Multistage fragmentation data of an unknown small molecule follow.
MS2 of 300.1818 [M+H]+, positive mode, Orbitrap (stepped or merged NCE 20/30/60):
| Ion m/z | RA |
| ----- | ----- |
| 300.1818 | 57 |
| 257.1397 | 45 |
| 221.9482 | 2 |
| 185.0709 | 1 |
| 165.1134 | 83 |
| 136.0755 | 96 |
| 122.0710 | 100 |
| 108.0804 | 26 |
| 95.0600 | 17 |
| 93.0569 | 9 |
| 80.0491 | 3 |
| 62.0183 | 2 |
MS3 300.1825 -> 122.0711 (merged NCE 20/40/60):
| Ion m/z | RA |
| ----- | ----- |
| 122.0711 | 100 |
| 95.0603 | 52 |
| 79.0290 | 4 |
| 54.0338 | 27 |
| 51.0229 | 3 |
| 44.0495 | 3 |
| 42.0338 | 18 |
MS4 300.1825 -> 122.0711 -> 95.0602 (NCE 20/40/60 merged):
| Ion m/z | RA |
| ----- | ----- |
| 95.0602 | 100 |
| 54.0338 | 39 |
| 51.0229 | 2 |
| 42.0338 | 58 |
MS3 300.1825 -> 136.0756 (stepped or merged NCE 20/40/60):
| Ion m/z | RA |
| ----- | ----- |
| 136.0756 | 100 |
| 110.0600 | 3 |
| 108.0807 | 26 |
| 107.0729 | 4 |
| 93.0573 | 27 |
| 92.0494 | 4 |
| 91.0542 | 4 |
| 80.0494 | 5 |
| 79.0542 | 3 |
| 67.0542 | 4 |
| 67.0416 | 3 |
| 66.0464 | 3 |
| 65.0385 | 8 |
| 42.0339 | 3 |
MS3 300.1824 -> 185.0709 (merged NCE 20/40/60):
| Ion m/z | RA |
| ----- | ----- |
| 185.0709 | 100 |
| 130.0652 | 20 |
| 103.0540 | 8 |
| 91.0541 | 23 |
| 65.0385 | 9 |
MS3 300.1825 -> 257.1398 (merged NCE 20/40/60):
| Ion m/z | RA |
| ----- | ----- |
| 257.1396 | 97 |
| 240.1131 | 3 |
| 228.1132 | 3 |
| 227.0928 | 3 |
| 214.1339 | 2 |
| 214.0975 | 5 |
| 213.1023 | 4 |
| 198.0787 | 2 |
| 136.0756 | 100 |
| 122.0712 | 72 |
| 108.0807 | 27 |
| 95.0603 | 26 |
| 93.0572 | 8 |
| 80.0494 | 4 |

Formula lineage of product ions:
C16H22N5O+ -(C10H14N2O)-> C6H8N3+ -(CHN)-> C5H7N2+
C16H22N5O+ -(C8H12N4)-> C8H10NO+
C16H22N5O+ -(C2H5N)-> C14H17N4O+
Question: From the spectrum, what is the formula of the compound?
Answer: C16H21N5O
Question: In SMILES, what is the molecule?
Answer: Cc1cc(C)c(CNc2ncnc3c2CN(C)CC3)c(=O)[nH]1
